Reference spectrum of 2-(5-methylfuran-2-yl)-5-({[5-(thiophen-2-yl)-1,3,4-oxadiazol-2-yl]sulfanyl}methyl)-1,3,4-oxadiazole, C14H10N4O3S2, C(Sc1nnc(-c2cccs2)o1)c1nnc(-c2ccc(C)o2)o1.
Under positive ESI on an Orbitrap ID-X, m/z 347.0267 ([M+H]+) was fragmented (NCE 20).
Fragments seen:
Product m/z: 107.0493, 109.0286, 163.0504, 195.0226
rel. int.: 7, 8, 100, 2
